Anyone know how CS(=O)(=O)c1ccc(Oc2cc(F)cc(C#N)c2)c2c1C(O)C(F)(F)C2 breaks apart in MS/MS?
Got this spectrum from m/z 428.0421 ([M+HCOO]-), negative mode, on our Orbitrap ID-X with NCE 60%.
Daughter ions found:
(347.0053, 49) / (282.0360, 103) (C16H6F2NO2-) / (263.0383, 59) / (235.0440, 40) / (163.0197, 258) (C9H4FO2-) / (158.0368, 63) / (136.0200, 1000) (C7H3FNO-) / (78.9855, 59) (CH3O2S-) / (63.9620, 49) (O2S-) / (44.9978, 379)
